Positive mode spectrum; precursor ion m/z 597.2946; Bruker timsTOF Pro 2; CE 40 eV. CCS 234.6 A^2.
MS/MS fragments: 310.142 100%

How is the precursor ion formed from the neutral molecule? [2M+Na]+
Neutral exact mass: 287.1521
Which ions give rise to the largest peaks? 310.142 C17H21NNaO3+
m/z 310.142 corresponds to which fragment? C17H21NNaO3+
Identify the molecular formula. C17H21NO3
Which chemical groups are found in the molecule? carboxylic acid, amide, benzene ring, piperidine
Record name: 2-[1-(2-cyclopropylacetyl)piperidin-4-yl]benzoic acid
Q: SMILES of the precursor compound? O=C(O)c1ccccc1C1CCN(C(=O)CC2CC2)CC1
